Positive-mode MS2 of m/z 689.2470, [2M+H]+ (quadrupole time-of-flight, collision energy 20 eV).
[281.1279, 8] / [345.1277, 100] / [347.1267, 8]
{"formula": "C18H20N2O3S", "precursor_ion": "C36H41N4O6S2+"}
